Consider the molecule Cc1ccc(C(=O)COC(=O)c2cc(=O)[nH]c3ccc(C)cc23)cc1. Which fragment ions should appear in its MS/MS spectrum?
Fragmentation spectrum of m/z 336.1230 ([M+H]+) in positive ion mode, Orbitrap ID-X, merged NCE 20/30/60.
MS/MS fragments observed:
strong (>30%): 130.0648 [C9H8N+] 186.0549 [C11H8NO2+] 336.1228 [C20H18NO4+]
medium (5-30%): 105.0694 [C8H9+] 158.0598 [C10H8NO+]
weak (<5%): 86.0961
